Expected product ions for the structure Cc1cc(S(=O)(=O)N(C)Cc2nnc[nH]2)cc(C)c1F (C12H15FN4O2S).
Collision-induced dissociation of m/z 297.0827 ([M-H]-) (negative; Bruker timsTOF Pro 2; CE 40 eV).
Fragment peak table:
Product m/z | RA
--- | ---
64.9707 | 3
93.9972 | 14
123.0610 | 8
150.0716 | 4
152.0879 | 26
187.0236 | 8
216.0502 | 100
